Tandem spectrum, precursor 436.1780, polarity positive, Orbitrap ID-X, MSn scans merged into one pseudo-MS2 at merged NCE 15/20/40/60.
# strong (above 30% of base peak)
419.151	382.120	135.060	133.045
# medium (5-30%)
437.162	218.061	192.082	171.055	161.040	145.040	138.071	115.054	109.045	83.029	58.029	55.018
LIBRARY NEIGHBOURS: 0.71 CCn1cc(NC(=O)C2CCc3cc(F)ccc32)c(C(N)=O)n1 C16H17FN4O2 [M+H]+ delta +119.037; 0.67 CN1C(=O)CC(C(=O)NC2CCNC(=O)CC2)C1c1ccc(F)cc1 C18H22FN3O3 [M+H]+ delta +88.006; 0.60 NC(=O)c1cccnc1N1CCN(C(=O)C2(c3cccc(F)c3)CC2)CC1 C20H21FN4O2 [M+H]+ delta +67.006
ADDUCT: [M+NH4]+
NEUTRAL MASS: 418.1441
CANDIDATE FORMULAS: C17H27ClN4O4S (0.0 ppm), C23H19FN4O3 (+0.1 ppm), C19H28Cl2N2O4 (+3.7 ppm), C14H27FN2O9S (+4.9 ppm); 98 CHNOPSFCl formulas within 5 ppm
FORMULA: C23H19FN4O3
FRAGMENTS: 419.151 C23H20FN4O3+; 382.120 C23H16N3O3+; 161.040 C10H6FO+; 135.060 C9H8F+; 133.045 C9H6F+
SMILES: O=C(NCC#C)c1cccc(-c2noc(C3CC(=O)N(C)C3c3ccc(F)cc3)n2)c1
